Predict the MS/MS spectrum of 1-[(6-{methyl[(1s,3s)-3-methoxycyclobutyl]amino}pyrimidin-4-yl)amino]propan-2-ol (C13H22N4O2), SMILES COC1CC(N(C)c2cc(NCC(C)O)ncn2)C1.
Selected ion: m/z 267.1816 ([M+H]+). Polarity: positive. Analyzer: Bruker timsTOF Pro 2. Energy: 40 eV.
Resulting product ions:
- S (>30%): 121.0763,150.1028,165.1135,191.1294
- M (5-30%): 81.0451,85.0652,85.0762,106.0655,149.0832,183.1245,209.1401,249.1715
CCS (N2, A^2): 166.8
